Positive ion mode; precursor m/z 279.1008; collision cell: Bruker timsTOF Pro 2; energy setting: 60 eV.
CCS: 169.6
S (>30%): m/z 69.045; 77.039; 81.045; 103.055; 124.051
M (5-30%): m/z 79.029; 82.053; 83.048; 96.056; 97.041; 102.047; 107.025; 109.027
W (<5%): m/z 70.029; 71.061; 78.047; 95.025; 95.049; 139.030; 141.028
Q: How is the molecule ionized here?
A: [M+H]+
Q: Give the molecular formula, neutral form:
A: C13H15ClN4O
Q: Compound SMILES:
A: CC(NC(=O)Nc1cnn(C)c1)c1cccc(Cl)c1
